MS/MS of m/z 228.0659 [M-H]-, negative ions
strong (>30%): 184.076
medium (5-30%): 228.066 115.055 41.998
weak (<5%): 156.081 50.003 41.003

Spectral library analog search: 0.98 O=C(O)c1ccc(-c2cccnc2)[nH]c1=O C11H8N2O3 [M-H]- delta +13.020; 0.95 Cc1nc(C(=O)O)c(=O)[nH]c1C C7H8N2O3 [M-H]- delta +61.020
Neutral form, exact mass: 229.0739
What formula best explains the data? C13H11NO3
Determine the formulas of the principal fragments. 184.076 C12H10NO-, 156.081 C11H10N-, 41.998 CNO-
Output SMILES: Cc1cccc(-c2ccc(C(=O)O)c(=O)[nH]2)c1
Which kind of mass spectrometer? Orbitrap ID-X, MSn scans merged into one pseudo-MS2
CE: merged NCE 20/30/40/60
